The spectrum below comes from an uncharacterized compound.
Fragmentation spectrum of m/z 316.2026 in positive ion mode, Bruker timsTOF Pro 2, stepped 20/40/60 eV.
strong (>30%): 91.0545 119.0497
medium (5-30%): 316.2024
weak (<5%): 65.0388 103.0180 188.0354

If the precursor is [M+H]+, then M = 316.2026 - 1.0073 = 315.1953 Da.
Of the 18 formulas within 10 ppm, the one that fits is C18H25N3O2 (+2.1 ppm, RDBE 8).
Fragment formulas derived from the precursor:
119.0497 C8H7O+, loss of C10H19N3O
91.0545 C7H7+, loss of C11H19N3O2
Which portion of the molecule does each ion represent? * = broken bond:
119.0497 *C(=O)c1ccccc1C
91.0545 *c1ccccc1C
We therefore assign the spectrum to Cc1ccccc1C(=O)N1CCN2C(=O)N(CC(C)C)CC2C1, a compound of formula C18H25N3O2.
Similar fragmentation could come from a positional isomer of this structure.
